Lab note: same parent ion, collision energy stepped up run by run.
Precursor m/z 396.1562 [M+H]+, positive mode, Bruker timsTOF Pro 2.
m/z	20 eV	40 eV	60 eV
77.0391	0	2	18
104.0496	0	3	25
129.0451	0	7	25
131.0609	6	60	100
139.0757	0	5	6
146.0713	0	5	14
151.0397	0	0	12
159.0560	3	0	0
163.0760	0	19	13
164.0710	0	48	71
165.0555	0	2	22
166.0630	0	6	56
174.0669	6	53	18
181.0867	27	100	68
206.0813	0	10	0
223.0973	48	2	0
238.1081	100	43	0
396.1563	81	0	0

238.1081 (C12H16NO4+) dominates at low energy and 131.0609 (C8H7N2+) at high energy.
1. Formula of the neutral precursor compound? C21H21N3O5
2. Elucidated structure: COC(=O)CC(NC(=O)c1cnc2ccccc2n1)c1ccc(OC)c(OC)c1
